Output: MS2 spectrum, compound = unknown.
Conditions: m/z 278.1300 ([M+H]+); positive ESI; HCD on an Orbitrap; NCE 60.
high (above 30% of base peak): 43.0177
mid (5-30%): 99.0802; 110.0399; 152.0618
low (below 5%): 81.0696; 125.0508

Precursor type [M+H]+; M(neutral) = 278.1300 - 1.0073 = 277.1227 Da.
Only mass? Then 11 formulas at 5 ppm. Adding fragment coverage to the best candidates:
C14H16FN3O2 +0.2 ppm, 100%
C15H20NO2P -1.6 ppm, 94%
C11H17F2N3O3 -3.9 ppm, 86%
C17H15N3O +4.4 ppm, 93%
Formula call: C14H16FN3O2 | +0.2 ppm | RDBE 8
Observed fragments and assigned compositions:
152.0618 C7H7FN3+, loss of C7H10O2
99.0802 C6H11O+, loss of C8H6FN3O
81.0696 C6H9+, loss of C8H8FN3O2
43.0177 C2H3O+, loss of C12H14FN3O
Product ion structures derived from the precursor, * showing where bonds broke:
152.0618 *Nc1n[nH]c2cc(F)ccc12
99.0802 *C1OC(C)CC1C
It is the C14H16FN3O2 compound drawn as C1(C(=O)Nc2n[nH]c3cc(F)ccc23)OC(C)CC1C.
Configuration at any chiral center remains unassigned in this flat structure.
